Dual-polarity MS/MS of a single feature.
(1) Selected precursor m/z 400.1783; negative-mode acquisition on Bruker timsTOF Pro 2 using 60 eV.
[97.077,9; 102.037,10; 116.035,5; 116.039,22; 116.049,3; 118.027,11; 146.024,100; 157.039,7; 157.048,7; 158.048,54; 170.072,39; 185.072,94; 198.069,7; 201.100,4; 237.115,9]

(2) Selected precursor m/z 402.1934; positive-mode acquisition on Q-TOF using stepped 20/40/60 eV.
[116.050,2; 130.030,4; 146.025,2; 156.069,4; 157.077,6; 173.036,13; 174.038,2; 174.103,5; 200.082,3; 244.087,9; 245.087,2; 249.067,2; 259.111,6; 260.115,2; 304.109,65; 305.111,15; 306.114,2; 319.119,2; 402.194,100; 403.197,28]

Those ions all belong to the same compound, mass 401.1856 from 400.1783 as [M-H]-, 401.1861 from 402.1934 as [M+H]+.
{"formula": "C23H23N5O2", "fragments": "from the [M+H]+ precursor, 304.109 C18H14N3O2+; 244.087 C16H10N3+; 174.103 C10H12N3+; 173.036 C9H5N2O2+; 157.077 C10H9N2+", "smiles": "Cn1ccnc1-c1cccc(NC(=O)c2ccccc2-c2nc(C(C)(C)C)no2)c1"}
